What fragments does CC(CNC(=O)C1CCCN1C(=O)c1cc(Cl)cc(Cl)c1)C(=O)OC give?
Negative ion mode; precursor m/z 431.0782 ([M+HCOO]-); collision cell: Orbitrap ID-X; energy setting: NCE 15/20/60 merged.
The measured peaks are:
# Peak m/z|Height|Ion
41.998|6|CNO-
44.998|95|CHO2-
55.019|13|C3H3O-
85.029|2|C4H5O2-
87.045|2|C4H7O2-
111.020|10|
139.051|10|C6H7N2O2-
144.962|9|C6H3Cl2-
206.038|7|C11H9ClNO-
207.078|3|C10H11N2O3-
239.104|16|C11H15N2O4-
242.015|7|C11H10Cl2NO-
285.020|22|C12H11Cl2N2O2-
385.073|100|C17H19Cl2N2O4-
